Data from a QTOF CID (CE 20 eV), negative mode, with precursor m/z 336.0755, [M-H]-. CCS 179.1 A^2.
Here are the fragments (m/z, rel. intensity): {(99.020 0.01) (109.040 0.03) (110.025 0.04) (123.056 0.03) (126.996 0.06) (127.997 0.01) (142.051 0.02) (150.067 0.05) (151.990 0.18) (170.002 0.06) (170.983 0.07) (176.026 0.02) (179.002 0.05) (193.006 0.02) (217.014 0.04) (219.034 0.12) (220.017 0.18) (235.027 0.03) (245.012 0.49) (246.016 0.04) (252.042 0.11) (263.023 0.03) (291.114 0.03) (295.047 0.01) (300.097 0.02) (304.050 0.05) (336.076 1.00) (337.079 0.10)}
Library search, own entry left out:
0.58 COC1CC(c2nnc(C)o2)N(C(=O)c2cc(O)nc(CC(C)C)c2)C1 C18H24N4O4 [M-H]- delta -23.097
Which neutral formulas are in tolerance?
C15H16ClN3O4 (-0.5 ppm), C8H22Cl2N5O3P (-2.8 ppm), C11H23ClF2NO2PS (-4.7 ppm), C13H15ClF3N3O2 (+6.8 ppm), C10H12N9O3P (+8.0 ppm); 87 CHNOPSFCl formulas within 10 ppm
Composition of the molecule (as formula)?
C15H16ClN3O4
Any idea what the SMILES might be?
COC1CC(c2nc(C)no2)N(C(=O)c2ccc(Cl)cc2O)C1
So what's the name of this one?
5-chloro-2-[(2R,4S)-4-methoxy-2-(3-methyl-1,2,4-oxadiazol-5-yl)pyrrolidine-1-carbonyl]phenol
